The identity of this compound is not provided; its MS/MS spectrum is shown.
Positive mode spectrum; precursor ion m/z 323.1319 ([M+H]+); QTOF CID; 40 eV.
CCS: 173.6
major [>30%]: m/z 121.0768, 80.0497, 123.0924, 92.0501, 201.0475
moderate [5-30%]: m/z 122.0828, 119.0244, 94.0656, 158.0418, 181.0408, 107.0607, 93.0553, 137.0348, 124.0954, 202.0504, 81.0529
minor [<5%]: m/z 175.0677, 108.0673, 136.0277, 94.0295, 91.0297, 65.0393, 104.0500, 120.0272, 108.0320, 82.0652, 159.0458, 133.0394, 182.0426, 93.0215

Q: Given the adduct [M+H]+, what is the neutral mass? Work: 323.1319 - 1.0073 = 322.1246 Da.
Candidates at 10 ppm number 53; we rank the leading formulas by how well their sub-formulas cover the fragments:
C15H16F2N4O2 +1.5 ppm, 99%
C8H13F3N10O +6.3 ppm, 99%
C10H14N10O3 -1.3 ppm, 97%
C10H17ClF2N8 +4.2 ppm, 97%
C8H16F2N10S -0.6 ppm, 96%
Fragment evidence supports C15H16F2N4O2 and C8H13F3N10O equally; accepted formula C15H16F2N4O2 at +1.5 ppm with RDBE 9.
Breaking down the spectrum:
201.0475 C8H7F2N2O2+, loss of C7H10N2
181.0408 C8H6FN2O2+, loss of C7H11FN2
158.0418 C7H6F2NO+, loss of C8H11N3O
119.0244 C6H3N2O+, loss of C9H14F2N2O
107.0607 C6H7N2+, loss of C9H10F2N2O2
94.0656 C6H8N+, loss of C9H9F2N3O2
80.0497 C5H6N+, loss of C10H11F2N3O2
Suggested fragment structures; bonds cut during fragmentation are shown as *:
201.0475 *C(=O)Nc1cccc(OCC(F)F)n1
158.0418 *c1cccc(OCC(F)F)n1
119.0244 *C(=O)Nc1cccc(*)n1
107.0607 *N(*)Cc1ccncc1
The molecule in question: 1-[6-(2,2-difluoroethoxy)pyridin-2-yl]-3-methyl-3-[(pyridin-4-yl)methyl]urea (C15H16F2N4O2), SMILES CN(Cc1ccncc1)C(=O)Nc1cccc(OCC(F)F)n1.
